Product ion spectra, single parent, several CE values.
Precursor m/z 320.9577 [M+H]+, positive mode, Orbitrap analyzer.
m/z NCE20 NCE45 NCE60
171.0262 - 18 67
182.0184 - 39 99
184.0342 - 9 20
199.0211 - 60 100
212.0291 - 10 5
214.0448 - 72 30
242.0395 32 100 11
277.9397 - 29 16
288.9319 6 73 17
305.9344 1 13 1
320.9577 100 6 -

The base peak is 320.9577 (C14H10BrO2S+) when the collision energy is low and 199.0211 (C12H7OS+) when it is high.
{"formula": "C14H9BrO2S", "name": "2-Bromo-10-methoxy-1-thiabenzo[f]azulen-4-one", "smiles": "COc1cc2ccccc2c(=O)c2cc(Br)sc12"}
